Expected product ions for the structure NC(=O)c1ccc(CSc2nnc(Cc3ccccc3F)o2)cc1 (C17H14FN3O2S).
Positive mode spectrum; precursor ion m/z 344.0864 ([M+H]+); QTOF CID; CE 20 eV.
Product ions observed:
344.086 3 C17H15FN3O2S+
329.060 9
327.060 100 C17H12FN2O2S+
149.006 14
134.061 96
106.065 12 C7H8N+
Collision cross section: 172.6
